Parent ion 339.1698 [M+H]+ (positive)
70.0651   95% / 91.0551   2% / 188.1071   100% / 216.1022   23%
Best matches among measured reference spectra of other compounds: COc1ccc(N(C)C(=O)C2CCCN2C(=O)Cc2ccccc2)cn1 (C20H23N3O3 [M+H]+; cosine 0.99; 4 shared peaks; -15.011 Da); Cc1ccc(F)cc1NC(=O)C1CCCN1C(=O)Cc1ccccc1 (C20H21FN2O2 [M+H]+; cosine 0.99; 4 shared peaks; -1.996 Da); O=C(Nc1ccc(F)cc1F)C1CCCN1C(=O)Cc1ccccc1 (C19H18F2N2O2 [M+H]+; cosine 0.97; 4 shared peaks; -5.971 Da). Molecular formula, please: C20H22N2O3. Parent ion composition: C20H23N2O3+. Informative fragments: 70.0651 = pyrrolinium (proline/pyrrolidine immonium). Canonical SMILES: O=C(Nc1ccc(C)cc1O)C1CCCN1C(=O)Cc1ccccc1. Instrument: Orbitrap ID-X. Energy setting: NCE 20%.
